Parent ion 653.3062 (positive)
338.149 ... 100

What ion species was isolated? [2M+Na]+. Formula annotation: C17H21N3O3. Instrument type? Bruker timsTOF Pro 2. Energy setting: 20 eV. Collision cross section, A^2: 259.5.
